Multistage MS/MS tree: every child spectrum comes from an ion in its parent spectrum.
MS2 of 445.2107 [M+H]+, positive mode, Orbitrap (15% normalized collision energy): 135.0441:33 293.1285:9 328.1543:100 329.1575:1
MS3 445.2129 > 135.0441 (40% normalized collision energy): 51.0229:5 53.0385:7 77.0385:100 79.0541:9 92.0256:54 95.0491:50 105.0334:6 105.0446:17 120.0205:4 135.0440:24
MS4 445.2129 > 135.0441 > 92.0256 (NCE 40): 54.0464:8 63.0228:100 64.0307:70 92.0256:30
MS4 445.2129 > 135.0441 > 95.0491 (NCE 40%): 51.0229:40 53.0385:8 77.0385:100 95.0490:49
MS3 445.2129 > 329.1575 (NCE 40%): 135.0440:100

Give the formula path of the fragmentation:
C27H29N2O4+ -(C19H22N2O2)-> C8H7O2+ -(C2H3O)-> C6H4O+
C27H29N2O4+ -(C19H22N2O2)-> C8H7O2+ -(C2O)-> C6H7O+
1. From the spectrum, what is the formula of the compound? C27H28N2O4
2. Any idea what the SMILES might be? CCOc1ccc(C(CNC(=O)c2ccccc2OC)c2c[nH]c3ccccc23)cc1OC
